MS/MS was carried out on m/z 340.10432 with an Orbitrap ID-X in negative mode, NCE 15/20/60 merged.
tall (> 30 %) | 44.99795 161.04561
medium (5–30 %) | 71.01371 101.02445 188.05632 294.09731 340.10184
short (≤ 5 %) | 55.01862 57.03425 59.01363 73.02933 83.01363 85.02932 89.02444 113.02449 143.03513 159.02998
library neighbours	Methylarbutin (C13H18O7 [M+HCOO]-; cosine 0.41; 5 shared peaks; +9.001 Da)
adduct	[M+HCOO]-
formula	C14H17NO6
precursor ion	C15H18NO8-
fragments	188.05632 C7H10NO5-; 161.04561 C6H9O5-; 44.99795 CHO2-
np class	Amino acids and Peptides; Amino acid glycosides
smiles	N#CC(OC1OC(CO)C(O)C(O)C1O)c1ccccc1
name	Prulaurasin
